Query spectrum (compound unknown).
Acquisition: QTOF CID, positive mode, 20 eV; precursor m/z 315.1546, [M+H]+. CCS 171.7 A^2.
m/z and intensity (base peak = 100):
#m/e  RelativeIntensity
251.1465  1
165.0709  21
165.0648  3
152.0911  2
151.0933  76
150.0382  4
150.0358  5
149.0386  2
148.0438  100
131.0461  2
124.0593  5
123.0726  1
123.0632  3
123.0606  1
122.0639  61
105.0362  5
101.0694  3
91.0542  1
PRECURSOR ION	C15H24FN2O2S+
FRAGMENTS	165.0709 C10H10FO+, 151.0933 C10H12F+, 148.0438 C5H10NO2S+, 122.0639 C4H12NOS+, 105.0362 C4H9OS+
FORMULA	C15H23FN2O2S
SMILES	CC(CS(C)=O)NC(=O)NC(C)c1cc(C)c(F)c(C)c1
NAME	1-[1-(4-fluoro-3,5-dimethylphenyl)ethyl]-3-(1-methanesulfinylpropan-2-yl)urea
